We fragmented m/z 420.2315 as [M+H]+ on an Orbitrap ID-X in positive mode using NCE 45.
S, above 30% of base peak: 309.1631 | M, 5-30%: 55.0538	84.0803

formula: C22H33N3O3S
precursor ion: C22H34N3O3S+
name: 1-(CYCLOPROPYLMETHYL)-3-[4-(4-PROPYLBENZENESULFONYL)-1,4-DIAZEPAN-1-YL]PYRROLIDIN-2-ONE
smiles: c1cc(S(=O)(=O)N2CCCN(C3CCN(CC4CC4)C3=O)CC2)ccc1CCC
